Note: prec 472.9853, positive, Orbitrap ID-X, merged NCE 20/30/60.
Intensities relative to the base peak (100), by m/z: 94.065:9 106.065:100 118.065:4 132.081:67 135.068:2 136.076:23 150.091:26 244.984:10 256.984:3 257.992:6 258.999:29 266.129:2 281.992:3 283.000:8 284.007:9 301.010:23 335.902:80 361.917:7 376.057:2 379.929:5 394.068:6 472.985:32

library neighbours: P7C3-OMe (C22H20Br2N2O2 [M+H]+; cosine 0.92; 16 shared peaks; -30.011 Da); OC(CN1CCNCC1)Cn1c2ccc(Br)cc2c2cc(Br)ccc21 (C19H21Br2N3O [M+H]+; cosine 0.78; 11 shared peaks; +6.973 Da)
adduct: [M+H]+
neutral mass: 471.9786
formula: C21H18Br2N2O
fragments: 335.902 C13H8Br2N+; 132.081 C9H10N+; 106.065 C7H8N+
rdbe: 13
class: Biphenyls and derivatives
smiles: c12ccc(Br)cc1c1cc(Br)ccc1n2CC(O)CNc1ccccc1
name: P7C3
